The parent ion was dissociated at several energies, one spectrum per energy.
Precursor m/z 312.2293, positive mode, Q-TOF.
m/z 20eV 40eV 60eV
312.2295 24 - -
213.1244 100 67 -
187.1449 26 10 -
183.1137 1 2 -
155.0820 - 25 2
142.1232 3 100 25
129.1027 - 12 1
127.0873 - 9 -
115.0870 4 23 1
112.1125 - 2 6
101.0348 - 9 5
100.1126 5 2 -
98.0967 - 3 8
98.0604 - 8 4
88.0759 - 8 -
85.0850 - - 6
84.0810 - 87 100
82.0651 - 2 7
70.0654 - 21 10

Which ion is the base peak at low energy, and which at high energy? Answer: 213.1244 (C10H17N2O3+) and 84.0810 (C5H10N+), respectively.
{"adduct": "[M+H]+", "fragments": "213.1244 C10H17N2O3+, 187.1449 C9H19N2O2+, 155.0820 C7H11N2O2+, 142.1232 C8H16NO+, 129.1027 C6H13N2O+, 115.0870 C5H11N2O+, 84.0810 C5H10N+, 70.0654 C4H8N+", "formula": "C16H29N3O3", "smiles": "CC1COC(C)(C)CN1CC(=O)NC(=O)NC1CCCCC1", "name": "1-cyclohexyl-3-{2-[(5S)-2,2,5-trimethylmorpholin-4-yl]acetyl}urea"}
